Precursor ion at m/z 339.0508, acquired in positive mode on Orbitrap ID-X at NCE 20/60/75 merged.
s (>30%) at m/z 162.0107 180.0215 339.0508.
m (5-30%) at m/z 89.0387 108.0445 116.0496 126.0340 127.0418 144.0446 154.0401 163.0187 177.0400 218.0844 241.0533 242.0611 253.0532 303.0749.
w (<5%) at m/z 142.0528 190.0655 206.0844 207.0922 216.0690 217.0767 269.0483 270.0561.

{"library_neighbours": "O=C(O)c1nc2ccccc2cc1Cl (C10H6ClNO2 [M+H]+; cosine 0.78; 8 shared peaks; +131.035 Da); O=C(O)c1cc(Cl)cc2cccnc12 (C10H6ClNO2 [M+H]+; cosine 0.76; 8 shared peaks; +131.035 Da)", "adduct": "[M+H]+", "formula": "C16H10ClF3N2O", "smiles": "FC(F)(F)Oc1ccc(Nc2ccc3cccc(Cl)c3n2)cc1"}
